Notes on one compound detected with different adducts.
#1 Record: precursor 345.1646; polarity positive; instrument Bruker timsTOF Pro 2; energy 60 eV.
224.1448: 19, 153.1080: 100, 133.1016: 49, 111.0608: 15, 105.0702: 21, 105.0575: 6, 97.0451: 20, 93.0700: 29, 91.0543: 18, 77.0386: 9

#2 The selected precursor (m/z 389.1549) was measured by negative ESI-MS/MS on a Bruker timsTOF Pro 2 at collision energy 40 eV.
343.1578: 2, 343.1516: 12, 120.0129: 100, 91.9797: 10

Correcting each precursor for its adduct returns 344.1573 from 345.1646 as [M+H]+, 344.1567 from 389.1549 as [M+HCOO]-.
1. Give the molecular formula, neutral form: C16H25FN2O3S
2. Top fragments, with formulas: from the [M+H]+ precursor, 153.1080 C10H14F+, 133.1016 C10H13+, 105.0702 C8H9+, 97.0451 C6H6F+, 93.0700 C7H9+
3. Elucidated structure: O=C(NCCN1CCCS1(=O)=O)C12CC3CC(CC(F)(C3)C1)C2
4. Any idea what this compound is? N-[2-(1,1-dioxo-1lambda6,2-thiazolidin-2-yl)ethyl]-3-fluoroadamantane-1-carboxamide
